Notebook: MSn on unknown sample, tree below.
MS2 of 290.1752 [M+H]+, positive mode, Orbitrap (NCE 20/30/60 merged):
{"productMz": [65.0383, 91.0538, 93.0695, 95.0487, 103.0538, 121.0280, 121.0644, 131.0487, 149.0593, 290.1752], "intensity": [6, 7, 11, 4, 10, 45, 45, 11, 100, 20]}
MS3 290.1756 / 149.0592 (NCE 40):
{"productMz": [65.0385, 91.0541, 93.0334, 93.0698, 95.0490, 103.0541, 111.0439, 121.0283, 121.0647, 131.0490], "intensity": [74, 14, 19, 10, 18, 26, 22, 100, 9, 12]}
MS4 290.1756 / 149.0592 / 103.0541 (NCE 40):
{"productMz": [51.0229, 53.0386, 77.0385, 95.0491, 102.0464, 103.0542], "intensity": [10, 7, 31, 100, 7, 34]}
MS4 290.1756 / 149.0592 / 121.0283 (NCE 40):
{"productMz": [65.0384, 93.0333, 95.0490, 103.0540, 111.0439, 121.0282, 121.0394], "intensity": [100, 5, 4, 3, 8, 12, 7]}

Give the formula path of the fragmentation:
C17H24NO3+, minus C8H15NO gives C9H9O2+, minus CH2O2 gives C8H7+
C17H24NO3+, minus C8H15NO gives C9H9O2+, minus C2H4 gives C7H5O2+
Formula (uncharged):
C17H23NO3
Any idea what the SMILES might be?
CCOc1ccccc1C(=O)N1CCOC2CCCCC21
